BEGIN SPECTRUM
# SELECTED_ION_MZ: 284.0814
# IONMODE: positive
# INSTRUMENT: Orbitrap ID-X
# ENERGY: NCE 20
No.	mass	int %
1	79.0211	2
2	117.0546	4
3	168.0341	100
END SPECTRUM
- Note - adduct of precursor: [M+H]+
- What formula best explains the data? C10H13N5O3S
- Fragment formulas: 168.0341 C5H6N5S+; 117.0546 C5H9O3+
- Detected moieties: alcohol, thiol, imidazole, pyrimidine
- 2D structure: Nc1nc(S)c2ncn(C3CC(O)C(CO)O3)c2n1
